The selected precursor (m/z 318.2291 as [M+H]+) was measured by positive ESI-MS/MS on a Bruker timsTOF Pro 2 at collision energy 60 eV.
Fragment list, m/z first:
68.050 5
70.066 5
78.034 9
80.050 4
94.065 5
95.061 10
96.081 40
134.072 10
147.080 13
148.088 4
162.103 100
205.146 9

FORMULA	C17H27N5O
RDBE	7
SMILES	CCN(C(=O)CN1CCC(c2n[nH]c(C3CC3)n2)CC1)C1CC1
